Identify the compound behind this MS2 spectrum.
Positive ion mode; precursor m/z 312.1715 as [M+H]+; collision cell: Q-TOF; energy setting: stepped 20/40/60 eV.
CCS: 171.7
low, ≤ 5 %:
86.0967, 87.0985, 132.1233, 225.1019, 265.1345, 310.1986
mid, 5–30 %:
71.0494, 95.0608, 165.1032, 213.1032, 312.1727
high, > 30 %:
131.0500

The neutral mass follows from [M+H]+ as 312.1715 - 1.0073 = 311.1642 Da.
Neutral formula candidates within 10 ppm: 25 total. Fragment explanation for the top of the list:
C9H23FN7O2P +2.4 ppm, 88%
C18H21N3O2 +2.7 ppm, 95%
C8H19F2N9O2 +4.0 ppm, 93%
C13H22ClN7 +5.5 ppm, 91%
C11H18FN9O +7.7 ppm, 95%
Result: C18H21N3O2 (+2.7 ppm, RDBE 10). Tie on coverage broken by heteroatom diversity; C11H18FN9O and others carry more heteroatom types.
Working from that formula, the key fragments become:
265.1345 C17H17N2O+, loss of CH5NO
165.1032 C9H13N2O+, loss of C9H9NO
131.0500 C9H7O+, loss of C9H15N3O
95.0608 C5H7N2+, loss of C13H15NO2
86.0967 C5H12N+, loss of C13H10N2O2
71.0494 C4H7O+, loss of C14H15N3O
Here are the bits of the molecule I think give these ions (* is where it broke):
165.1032 *C1CCCOC1c1cnn(C)c1
131.0500 *Cc1coc2ccccc12
95.0608 *C(*)c1cnn(C)c1
This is (2R,3S)-N-[(1-benzofuran-3-yl)methyl]-2-(1-methyl-1H-pyrazol-4-yl)oxan-3-amine (C18H21N3O2): Cn1cc(C2OCCCC2NCc2coc3ccccc23)cn1
